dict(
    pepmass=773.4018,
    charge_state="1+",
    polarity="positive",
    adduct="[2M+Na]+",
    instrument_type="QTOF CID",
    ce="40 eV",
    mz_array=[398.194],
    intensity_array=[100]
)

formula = C22H25N5O
precursor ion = C44H50N10NaO2+
